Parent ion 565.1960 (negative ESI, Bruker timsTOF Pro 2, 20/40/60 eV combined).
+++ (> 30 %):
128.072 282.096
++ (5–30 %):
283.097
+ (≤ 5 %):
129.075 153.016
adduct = [2M-H]-
formula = C14H15F2NO3
smiles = O=C(Cc1ccc(F)c(F)c1)NC1CCCC1C(=O)O
